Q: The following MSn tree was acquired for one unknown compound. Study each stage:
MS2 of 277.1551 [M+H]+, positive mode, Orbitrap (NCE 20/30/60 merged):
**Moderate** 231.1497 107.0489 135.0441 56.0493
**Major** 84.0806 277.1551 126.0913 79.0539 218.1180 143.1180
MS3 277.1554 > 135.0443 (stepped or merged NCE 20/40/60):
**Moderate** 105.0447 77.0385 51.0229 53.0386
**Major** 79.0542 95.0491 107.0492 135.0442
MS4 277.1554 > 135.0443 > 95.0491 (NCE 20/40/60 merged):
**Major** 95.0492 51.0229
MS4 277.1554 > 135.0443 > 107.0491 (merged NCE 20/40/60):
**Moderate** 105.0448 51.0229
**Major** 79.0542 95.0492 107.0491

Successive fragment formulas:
C15H21N2O3+ -(C7H14N2O)-> C8H7O2+ -(C2O)-> C6H7O+
C15H21N2O3+ -(C7H14N2O)-> C8H7O2+ -(CO)-> C7H7O+
{"formula": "C15H20N2O3", "smiles": "CC(=O)NC1CCCN(C(C(=O)O)c2ccccc2)C1", "name": "2-(3-acetamidopiperidin-1-yl)-2-phenylacetic acid"}
